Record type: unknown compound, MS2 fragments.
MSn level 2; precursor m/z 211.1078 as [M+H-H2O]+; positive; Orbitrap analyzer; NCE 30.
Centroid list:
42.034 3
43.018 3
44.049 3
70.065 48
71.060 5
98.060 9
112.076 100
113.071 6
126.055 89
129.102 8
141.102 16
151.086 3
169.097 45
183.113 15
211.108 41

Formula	C10H16N2O4
Smiles	CC(=O)N1CCN(C(=O)CCC(=O)O)CC1
